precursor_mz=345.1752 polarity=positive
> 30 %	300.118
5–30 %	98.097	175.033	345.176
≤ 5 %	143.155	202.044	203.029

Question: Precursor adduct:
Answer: [M+H]+
Question: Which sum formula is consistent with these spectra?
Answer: C18H24N4OS
Question: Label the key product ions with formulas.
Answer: 300.118 C16H18N3OS+, 203.029 C10H7N2OS+, 175.033 C9H7N2S+, 98.097 C6H12N+
Question: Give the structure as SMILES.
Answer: CN(C)CC1CCCCN1C(=O)Cc1csc(-c2cccnc2)n1
Question: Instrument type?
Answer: Bruker timsTOF Pro 2
Question: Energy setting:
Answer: 20/40/60 eV combined
Question: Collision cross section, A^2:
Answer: 178.3
